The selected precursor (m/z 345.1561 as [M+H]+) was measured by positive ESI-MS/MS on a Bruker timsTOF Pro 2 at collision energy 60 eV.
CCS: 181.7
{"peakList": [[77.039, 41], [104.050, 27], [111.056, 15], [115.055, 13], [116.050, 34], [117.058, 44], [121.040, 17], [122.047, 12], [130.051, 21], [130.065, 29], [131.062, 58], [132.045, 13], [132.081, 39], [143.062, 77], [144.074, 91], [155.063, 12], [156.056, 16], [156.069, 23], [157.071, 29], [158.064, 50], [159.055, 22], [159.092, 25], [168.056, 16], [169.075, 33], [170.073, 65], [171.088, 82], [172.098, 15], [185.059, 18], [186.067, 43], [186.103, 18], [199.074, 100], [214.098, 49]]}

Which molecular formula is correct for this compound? C17H20N4O4
Main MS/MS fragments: 214.098 C12H12N3O+, 186.067 C10H8N3O+, 170.073 C10H8N3+, 143.062 C9H7N2+, 77.039 C6H5+
Library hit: 4-[(5-ethyl-1-phenyl-1H-pyrazol-4-yl)carbamoyl]morpholine-2-carboxylic acid
Structure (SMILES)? CCc1c(NC(=O)N2CCOC(C(=O)O)C2)cnn1-c1ccccc1
